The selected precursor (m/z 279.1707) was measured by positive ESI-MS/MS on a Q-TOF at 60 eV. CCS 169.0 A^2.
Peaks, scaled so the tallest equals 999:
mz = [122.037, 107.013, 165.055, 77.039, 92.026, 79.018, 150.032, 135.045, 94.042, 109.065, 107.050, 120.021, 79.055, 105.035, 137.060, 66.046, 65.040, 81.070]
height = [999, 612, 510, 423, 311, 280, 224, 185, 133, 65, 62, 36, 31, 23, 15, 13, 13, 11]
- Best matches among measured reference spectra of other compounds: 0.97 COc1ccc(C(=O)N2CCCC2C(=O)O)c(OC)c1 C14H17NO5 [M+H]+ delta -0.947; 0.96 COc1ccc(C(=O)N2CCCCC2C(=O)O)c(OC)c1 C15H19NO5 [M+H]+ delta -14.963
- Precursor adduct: [M+H]+
- Exact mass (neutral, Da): 278.1630
- MolecularFormula: C15H22N2O3
- Hydrogen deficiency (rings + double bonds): 6
- Give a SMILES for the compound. COc1ccc(C(=O)NC2CCNCC2C)c(OC)c1
- Any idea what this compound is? 2,4-dimethoxy-N-(3-methylpiperidin-4-yl)benzamide
